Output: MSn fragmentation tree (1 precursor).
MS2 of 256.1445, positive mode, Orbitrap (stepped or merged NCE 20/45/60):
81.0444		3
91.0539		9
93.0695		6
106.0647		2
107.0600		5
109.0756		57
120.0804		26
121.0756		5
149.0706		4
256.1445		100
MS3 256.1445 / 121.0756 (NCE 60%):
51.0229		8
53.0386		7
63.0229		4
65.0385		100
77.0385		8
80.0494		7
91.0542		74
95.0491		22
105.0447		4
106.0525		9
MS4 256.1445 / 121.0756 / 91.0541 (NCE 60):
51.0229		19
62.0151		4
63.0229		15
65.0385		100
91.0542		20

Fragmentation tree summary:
C15H18N3O+, minus C8H9NO gives C7H9N2+, minus H2N2 gives C7H7+
adduct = [M+H]+
formula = C15H17N3O
smiles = Cc1ccccc1NC(=O)Cn1ccnc1C1CC1
name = 2-(2-cyclopropyl-1H-imidazol-1-yl)-N-(2-methylphenyl)acetamide
